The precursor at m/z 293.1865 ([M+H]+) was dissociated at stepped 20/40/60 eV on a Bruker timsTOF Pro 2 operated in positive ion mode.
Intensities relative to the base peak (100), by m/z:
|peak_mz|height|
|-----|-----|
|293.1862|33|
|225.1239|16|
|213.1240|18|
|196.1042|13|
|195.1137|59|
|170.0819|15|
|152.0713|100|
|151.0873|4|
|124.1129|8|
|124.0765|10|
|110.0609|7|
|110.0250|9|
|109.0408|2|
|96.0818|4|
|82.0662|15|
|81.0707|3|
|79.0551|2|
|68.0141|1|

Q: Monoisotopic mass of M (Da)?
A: 292.1787
Q: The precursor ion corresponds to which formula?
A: C16H25N2O3+
Q: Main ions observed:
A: 225.1239 C11H17N2O3+; 213.1240 C10H17N2O3+; 195.1137 C10H15N2O2+; 152.0713 C8H10NO2+; 82.0662 C5H8N+
Q: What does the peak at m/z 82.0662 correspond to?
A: C5H8N+
Q: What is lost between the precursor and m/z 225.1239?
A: C5H8
Q: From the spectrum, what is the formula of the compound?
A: C16H24N2O3
Q: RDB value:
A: 6
Q: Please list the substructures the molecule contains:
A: amide, morpholine
Q: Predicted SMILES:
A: C1CCC1C1CN(C(=O)c2nc(C(C)C)oc2C)CCO1
